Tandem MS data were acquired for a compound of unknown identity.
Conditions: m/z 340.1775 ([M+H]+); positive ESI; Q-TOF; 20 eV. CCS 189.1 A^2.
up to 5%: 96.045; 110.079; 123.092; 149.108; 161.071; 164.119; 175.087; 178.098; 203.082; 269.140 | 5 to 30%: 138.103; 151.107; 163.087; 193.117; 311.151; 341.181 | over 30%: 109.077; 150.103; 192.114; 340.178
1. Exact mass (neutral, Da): 339.1695
2. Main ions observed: 192.114 C10H14N3O+; 163.087 C9H11N2O+; 150.103 C8H12N3+; 138.103 C7H12N3+; 109.077 C6H9N2+
3. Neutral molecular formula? C18H21N5O2
4. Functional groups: methoxy, secondary amine, benzene ring, pyrrolidine, pyrazole
5. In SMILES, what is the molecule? c1(-c2ccccc2OC)noc(C2CNCC2c2cnn(C)c2C)n1
